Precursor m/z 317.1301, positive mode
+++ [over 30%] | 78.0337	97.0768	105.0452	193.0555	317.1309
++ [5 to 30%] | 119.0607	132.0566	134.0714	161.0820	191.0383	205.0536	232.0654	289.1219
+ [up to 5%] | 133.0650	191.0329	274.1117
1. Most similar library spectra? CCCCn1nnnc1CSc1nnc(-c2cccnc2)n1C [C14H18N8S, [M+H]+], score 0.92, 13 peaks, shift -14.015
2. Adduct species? [M+H]+
3. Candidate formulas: C11H25ClN2O4S (+1.5 ppm), C13H16N8S (+3.0 ppm), C15H22FO4P (-3.6 ppm), C17H20N2O2S (-5.5 ppm); 52 CHNOPSFCl formulas within 10 ppm
4. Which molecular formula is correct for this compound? C13H16N8S
5. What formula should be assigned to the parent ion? C13H17N8S+
6. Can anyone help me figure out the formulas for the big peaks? 205.0536 C9H9N4S+; 193.0555 C8H9N4S+; 191.0383 C8H7N4S+; 161.0820 C8H9N4+; 78.0337 C5H4N+
7. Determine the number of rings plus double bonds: 10
8. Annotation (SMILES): CCCn1nnnc1CSc1nnc(-c2cccnc2)n1C
9. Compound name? 3-(4-methyl-5-{[(1-propyl-1H-1,2,3,4-tetrazol-5-yl)methyl]sulfanyl}-4H-1,2,4-triazol-3-yl)pyridine
10. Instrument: Bruker timsTOF Pro 2
11. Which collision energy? 20/40/60 eV combined
12. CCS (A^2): 176.4
